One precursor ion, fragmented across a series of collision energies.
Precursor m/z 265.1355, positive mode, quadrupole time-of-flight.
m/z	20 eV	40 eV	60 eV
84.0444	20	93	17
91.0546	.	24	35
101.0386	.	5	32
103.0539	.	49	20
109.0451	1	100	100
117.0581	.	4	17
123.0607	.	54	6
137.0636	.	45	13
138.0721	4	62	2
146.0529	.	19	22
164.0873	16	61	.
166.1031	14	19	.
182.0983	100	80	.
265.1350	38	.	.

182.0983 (C10H13FNO+) is most intense at low collision energy but is overtaken by 109.0451 (C7H6F+) at high collision energy.
1. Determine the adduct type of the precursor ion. [M+H]+
2. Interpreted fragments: 182.0983 C10H13FNO+; 166.1031 C10H13FN+; 164.0873 C10H11FN+; 146.0529 C10H7F+; 138.0721 C8H9FN+; 137.0636 C8H8FN+; 123.0607 C8H8F+; 109.0451 C7H6F+
3. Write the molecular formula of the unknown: C14H17FN2O2
4. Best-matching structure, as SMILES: NC1(C(=O)N2CCOC(c3ccccc3F)C2)CC1
